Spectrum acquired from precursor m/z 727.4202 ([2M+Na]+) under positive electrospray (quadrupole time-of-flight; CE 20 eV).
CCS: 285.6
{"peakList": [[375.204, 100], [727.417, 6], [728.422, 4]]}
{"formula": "C22H28N2O2", "fragments": "375.204 C22H28N2NaO2+"}
